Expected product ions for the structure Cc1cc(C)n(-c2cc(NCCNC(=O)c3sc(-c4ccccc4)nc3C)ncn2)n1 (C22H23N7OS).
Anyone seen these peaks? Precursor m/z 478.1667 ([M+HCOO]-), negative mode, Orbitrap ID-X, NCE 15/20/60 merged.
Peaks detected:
    41.9980  309
    70.9954  680
    174.0373  58
    188.0931  38
    257.1145  742
    432.1607  1000
